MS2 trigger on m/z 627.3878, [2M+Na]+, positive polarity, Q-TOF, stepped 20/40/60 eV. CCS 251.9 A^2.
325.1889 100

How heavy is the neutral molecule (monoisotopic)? 302.1994
So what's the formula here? C18H26N2O2
What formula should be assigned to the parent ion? C36H52N4NaO4+
Key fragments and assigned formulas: 325.1889 C18H26N2NaO2+
